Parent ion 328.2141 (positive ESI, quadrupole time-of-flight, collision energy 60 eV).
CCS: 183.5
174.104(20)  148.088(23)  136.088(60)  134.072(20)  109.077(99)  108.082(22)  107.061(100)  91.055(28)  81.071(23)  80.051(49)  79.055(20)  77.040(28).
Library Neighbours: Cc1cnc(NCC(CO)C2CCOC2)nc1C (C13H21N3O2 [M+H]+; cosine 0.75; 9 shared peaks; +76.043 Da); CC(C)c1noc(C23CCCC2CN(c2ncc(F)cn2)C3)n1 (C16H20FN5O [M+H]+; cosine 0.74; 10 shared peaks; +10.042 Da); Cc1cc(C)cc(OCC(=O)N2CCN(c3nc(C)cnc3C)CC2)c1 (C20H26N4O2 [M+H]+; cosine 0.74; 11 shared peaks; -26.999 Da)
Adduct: [M+H]+
Formula: C18H25N5O
Precursor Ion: C18H26N5O+
Fragments: 148.088 C8H10N3+; 136.088 C7H10N3+; 109.077 C6H9N2+; 107.061 C6H7N2+; 91.055 C7H7+
Groups: pyrrolidine
Smiles: Cc1cnc(C)c(N2CC3CCCC3(c3nc(C(C)C)no3)C2)n1
